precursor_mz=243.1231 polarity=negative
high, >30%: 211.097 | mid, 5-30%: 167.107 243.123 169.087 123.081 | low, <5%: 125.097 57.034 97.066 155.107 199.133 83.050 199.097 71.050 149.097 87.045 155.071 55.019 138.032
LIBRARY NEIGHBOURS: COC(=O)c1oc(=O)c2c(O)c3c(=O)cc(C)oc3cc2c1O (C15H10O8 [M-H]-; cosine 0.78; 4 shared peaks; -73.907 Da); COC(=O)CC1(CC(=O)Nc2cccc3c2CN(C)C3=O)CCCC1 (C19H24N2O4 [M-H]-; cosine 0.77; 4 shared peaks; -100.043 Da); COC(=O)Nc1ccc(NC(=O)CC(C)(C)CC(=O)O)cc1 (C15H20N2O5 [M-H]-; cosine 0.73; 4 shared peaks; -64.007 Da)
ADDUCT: [M-H]-
CANDIDATE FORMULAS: C13H21FOS (+2.7 ppm), C12H20O5 (-2.9 ppm), C8H16F4N4 (-3.0 ppm)
FORMULA: C12H20O5
FRAGMENTS: 211.097 C11H15O4-, 169.087 C9H13O3-, 167.107 C10H15O2-, 125.097 C8H13O-, 123.081 C8H11O-
NP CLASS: Fatty acids; Fatty Acids and Conjugates
SMILES: COC(=O)C(CCCCC(C)O)C(=C)C(=O)O
NAME: 8-hydroxy-3-methoxycarbonyl-2-methylidenenonanoic acid
REPORTED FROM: Apiospora montagnei
INSTRUMENT: Orbitrap ID-X
COLLISION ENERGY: NCE 20
